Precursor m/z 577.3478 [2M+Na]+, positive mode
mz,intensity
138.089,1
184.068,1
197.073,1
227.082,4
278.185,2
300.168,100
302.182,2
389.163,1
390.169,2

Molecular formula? C15H23N3O2. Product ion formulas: 300.168 C15H23N3NaO2+, 227.082 C13H11N2O2+. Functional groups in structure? urea; pyridine. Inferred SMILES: C(C)N(CC)C(=O)NCc1ccc(OCC2CC2)nc1. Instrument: Bruker timsTOF Pro 2. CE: 40 eV. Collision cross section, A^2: 237.8.
